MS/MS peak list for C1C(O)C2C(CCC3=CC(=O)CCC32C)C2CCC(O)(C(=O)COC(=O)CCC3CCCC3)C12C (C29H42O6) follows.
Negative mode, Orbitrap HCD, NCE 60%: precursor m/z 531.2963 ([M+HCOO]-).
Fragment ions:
m/z (Th)	Relative	ion
44.9978	201	CHO2-
125.0605	35	C7H9O2-
141.0918	999	C8H13O2-
189.0925	21	C12H13O2-
282.1256	54	C18H18O3-
297.1490	78	C19H21O3-
